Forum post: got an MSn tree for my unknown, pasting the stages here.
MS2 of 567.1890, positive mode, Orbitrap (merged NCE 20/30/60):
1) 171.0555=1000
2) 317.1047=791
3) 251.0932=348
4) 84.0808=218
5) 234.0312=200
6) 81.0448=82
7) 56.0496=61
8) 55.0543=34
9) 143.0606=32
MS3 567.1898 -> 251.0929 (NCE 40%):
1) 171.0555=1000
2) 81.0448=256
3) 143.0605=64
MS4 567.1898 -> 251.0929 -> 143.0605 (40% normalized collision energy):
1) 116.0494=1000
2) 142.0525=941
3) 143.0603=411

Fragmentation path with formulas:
C27H26F3N8OS+ -(C13H15F3N4S)-> C14H11N4O+ -(C5H4N2O)-> C9H7N2+
adduct: [M+H]+
formula: C27H25F3N8OS
smiles: N#Cc1cc2cc(CN3CCC(Nc4ncnc5sc(CC(F)(F)F)cc45)CC3)c(O)cc2n1Cc1cn[nH]c1
